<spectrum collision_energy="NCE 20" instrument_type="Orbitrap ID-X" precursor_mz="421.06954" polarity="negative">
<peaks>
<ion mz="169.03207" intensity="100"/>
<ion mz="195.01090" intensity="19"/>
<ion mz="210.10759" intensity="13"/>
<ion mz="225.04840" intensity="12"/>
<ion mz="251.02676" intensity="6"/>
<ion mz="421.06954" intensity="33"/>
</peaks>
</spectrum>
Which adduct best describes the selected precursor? [M-H]-. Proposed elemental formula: C18H23BrN4OS. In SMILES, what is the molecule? CCn1c(SCC(=O)Nc2ccc(Br)cc2)nnc1C1CCCCC1. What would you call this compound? N-(4-bromophenyl)-2-[(5-cyclohexyl-4-ethyl-4H-1,2,4-triazol-3-yl)sulfanyl]acetamide.
